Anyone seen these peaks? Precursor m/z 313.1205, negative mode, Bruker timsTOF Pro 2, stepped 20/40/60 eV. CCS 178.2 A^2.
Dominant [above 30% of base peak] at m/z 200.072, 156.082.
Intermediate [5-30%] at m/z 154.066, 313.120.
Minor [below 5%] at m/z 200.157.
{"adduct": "[M-H]-", "formula": "C17H18N2O4", "fragments": "156.082 C11H10N-; 154.066 C11H8N-", "groups": "carboxylic acid, amide, benzene ring, morpholine", "name": "4-(1-methyl-5-phenyl-1H-pyrrole-2-carbonyl)morpholine-3-carboxylic acid", "smiles": "Cn1c(C(=O)N2CCOCC2C(=O)O)ccc1-c1ccccc1"}
